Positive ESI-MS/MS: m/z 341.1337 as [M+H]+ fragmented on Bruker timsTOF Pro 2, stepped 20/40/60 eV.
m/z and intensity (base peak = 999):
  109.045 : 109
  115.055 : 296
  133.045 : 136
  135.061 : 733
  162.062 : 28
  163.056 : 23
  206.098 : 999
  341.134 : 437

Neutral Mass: 340.1257
Precursor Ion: C16H22FN2O3S+
Fragments: 206.098 C12H13FNO+, 135.061 C9H8F+, 115.055 C9H7+
Diagnostic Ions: 109.045 = fluorobenzyl
Formula: C16H21FN2O3S
Rdbe: 7
Groups: amide; tertiary amine; benzene ring; aryl fluoride
Smiles: O=C(NCCN1CCS(=O)(=O)CC1)C1(c2ccccc2F)CC1
